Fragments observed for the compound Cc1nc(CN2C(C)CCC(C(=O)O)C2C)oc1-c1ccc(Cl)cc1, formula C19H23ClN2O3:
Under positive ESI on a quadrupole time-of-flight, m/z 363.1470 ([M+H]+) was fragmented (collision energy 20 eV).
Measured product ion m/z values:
137.0163 , 0.09; 170.1184 , 0.24; 206.0375 , 1.00; 363.1478 , 0.45
CCS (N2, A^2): 191.1
